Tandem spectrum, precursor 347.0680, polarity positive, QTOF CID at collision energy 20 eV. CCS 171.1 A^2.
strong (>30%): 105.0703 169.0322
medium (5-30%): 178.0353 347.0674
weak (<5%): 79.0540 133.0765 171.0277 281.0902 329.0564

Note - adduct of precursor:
[M+H]+
Best-fit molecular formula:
C14H13F3N2O3S
Structure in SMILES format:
Cc1ccc(C)c(S(=O)(=O)Nc2cc(C(F)(F)F)c[nH]c2=O)c1
